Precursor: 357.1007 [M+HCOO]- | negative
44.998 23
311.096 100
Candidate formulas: C9H18F5N2O2P (-0.3 ppm), C18H17ClN2O (-1.4 ppm), C11H16F4N4S (-2.2 ppm), C16H21FOS2 (+2.3 ppm), C13H17ClF4N2 (+2.7 ppm); 23 CHNOPSFCl formulas within 5 ppm
Formula: C18H17ClN2O
What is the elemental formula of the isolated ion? C19H18ClN2O3-
Common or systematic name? N-[(3-CHLOROPHENYL)METHYL]-3-(1H-INDOL-6-YL)PROPANAMIDE
Annotated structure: O=C(CCc1ccc2cc[nH]c2c1)NCc1cccc(Cl)c1
Instrument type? Orbitrap ID-X
CE: 15% (normalized)
